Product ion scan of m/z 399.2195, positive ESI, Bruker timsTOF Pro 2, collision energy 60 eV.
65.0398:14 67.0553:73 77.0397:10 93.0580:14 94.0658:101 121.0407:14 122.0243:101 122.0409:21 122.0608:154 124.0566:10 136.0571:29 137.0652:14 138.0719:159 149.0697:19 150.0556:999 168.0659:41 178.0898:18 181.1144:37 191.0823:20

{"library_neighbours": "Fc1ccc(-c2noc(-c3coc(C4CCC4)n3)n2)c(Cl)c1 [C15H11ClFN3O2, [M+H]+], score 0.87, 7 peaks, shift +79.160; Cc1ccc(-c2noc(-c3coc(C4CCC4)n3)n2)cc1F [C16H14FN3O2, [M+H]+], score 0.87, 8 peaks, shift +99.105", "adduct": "[M+H]+", "formula": "C22H27FN4O2", "precursor_ion": "C22H28FN4O2+", "fragments": "150.0556 C8H8NO2+; 138.0719 C8H9FN+; 122.0243 C6H4NO2+", "smiles": "C1CC(c2nc(C(=O)NC3(CN4CCN(c5ccc(F)cc5)CC4)CC3)co2)C1"}
